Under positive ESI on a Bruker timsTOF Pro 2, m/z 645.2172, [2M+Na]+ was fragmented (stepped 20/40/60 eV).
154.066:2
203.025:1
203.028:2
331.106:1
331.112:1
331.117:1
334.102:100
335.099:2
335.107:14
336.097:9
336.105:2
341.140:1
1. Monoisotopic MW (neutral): 311.1126
2. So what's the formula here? C14H21N3OS2
3. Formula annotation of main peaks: 334.102 C14H21N3NaOS2+
4. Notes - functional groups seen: urea, thioether, thiazole
5. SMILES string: C1CC1c1nc(CNC(=O)NC2CCC(SC)C2)cs1
